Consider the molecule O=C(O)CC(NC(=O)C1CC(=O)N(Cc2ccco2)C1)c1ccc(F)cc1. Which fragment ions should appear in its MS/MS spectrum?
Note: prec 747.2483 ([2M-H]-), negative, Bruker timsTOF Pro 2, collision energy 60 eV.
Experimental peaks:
[96.0482,56] / [98.0256,710] / [110.0259,148] / [121.0422,32] / [121.0455,30] C8H6F- / [165.0360,38] C9H6FO2- / [182.0613,33] / [189.0710,60] / [207.0784,999] / [373.1206,369] C19H18FN2O5-
CCS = 262.1
